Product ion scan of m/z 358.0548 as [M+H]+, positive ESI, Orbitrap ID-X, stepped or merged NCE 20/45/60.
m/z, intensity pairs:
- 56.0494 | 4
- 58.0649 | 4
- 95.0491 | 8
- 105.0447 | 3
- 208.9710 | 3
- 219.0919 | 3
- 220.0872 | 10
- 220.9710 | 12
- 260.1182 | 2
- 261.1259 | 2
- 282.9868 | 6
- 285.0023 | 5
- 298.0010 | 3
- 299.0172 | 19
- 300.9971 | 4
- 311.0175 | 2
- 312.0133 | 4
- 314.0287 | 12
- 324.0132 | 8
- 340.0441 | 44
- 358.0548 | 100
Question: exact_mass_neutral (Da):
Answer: 357.0477
Question: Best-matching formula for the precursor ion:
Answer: C17H17BrN3O+
Question: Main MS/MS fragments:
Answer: 340.0441 C17H15BrN3+, 324.0132 C16H11BrN3+, 314.0287 C15H13BrN3+, 282.9868 C14H8BrN2+, 220.9710 C9H6BrN2+
Question: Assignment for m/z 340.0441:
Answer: C17H15BrN3+
Question: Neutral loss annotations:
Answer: H2O (water) to 340.0441
Question: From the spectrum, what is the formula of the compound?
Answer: C17H16BrN3O
Question: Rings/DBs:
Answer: 11
Question: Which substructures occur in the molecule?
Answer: alcohol; aniline nitrogen; benzene ring; pyrimidine; aryl bromide
Question: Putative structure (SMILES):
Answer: CN(CCO)c1nc(-c2ccccc2)c2cc(Br)ccc2n1
